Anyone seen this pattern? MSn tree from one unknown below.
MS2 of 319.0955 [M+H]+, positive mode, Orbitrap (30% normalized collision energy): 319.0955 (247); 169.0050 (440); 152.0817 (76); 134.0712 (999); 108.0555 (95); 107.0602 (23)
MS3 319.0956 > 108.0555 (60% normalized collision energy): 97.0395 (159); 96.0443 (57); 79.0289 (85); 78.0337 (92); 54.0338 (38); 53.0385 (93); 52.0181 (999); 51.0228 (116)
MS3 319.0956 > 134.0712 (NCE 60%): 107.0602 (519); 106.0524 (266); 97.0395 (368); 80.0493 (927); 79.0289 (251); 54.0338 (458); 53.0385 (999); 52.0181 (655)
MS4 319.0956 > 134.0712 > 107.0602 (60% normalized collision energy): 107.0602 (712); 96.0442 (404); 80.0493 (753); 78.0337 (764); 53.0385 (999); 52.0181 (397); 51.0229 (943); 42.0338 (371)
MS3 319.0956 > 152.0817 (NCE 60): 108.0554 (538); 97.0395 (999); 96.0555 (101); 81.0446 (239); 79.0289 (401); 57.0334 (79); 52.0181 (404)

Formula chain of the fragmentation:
C15H16ClN4O2+ -(C10H10ClNO2)-> C5H6N3+
C15H16ClN4O2+ -(C8H8ClNO2)-> C7H8N3+ -(CHN)-> C6H7N2+
From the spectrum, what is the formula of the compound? C15H15ClN4O2
What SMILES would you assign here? COc1ccc(Cl)cc1C(=O)NC1CN(c2cnccn2)C1
